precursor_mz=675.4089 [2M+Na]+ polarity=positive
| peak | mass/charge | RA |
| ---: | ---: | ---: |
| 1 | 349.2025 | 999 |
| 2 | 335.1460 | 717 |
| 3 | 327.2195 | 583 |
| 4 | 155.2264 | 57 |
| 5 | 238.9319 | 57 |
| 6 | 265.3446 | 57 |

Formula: C19H26N4O
Instrument: Bruker timsTOF Pro 2
Collision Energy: 20 eV
Ccs: 252.1
